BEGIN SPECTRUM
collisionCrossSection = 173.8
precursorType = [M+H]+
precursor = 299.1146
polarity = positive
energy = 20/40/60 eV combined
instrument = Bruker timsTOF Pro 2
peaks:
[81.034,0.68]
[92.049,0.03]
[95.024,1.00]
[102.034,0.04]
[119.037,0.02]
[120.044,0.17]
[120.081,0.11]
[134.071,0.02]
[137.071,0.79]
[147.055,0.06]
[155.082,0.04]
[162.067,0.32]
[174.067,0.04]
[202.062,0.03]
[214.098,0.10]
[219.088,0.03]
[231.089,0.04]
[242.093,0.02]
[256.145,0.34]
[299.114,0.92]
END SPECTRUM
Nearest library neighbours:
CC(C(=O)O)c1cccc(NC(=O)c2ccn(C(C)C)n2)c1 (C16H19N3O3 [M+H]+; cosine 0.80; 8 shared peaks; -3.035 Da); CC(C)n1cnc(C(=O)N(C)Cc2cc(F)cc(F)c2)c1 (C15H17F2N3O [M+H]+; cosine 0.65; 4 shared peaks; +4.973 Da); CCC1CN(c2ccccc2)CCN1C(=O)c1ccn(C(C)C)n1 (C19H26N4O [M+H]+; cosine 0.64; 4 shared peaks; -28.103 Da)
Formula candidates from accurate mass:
C9H20Cl2N6O (-0.8 ppm), C15H14N4O3 (+2.5 ppm), C12H21ClF2N2S (-3.0 ppm); 38 CHNOPSFCl formulas within 10 ppm
Elemental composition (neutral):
C15H14N4O3
Exercise: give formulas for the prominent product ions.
162.067 C8H8N3O+, 120.081 C8H10N+, 120.044 C7H6NO+, 102.034 C7H4N+, 81.034 C5H5O+
functional_groups:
amide; benzene ring; furan
Report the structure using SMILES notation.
O=C(COc1ccccc1-c1nnc[nH]1)NCc1ccco1
